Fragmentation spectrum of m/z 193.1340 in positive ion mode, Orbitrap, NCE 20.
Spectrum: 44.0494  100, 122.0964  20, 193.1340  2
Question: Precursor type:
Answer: [M+H]+
Question: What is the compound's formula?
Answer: C11H16N2O
Question: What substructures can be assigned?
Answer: amide; primary amine; benzene ring
Question: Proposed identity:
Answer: tocainide
Question: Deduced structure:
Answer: Cc1cccc(C)c1NC(=O)C(C)N
